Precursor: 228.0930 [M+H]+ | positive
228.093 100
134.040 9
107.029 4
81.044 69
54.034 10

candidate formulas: C6H18N3O2PS (0.0 ppm), C13H10FN3 (-0.7 ppm), C7H18ClN3OS (-0.8 ppm); 4 CHNOPSFCl formulas within 5 ppm
formula: C13H10FN3
precursor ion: C13H11FN3+
fragments: 134.040 C8H5FN+, 107.029 C7H4F+, 81.044 C4H5N2+
class: Benzenoids > Benzene and substituted derivatives > Benzonitriles
groups: nitrile; benzene ring; imidazole; aryl fluoride
smiles: N#Cc1ccc(C2CCc3cncn32)c(F)c1
name: osilodrostat
instrument: Orbitrap ID-X, MSn scans merged into one pseudo-MS2
collision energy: NCE 15/20/40/45/60 merged
